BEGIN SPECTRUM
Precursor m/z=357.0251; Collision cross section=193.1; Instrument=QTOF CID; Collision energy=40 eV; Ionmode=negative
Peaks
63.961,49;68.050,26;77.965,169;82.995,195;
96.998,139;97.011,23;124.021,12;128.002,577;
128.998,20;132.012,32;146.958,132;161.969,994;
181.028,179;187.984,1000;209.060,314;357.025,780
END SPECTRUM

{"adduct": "[M-H]-", "formula": "C13H15ClN4O2S2", "groups": "aniline nitrogen; sulfonamide; piperidine; thiophene; pyrimidine; aryl chloride", "smiles": "O=S(=O)(NC1CCN(c2ncc(Cl)cn2)CC1)c1cccs1"}
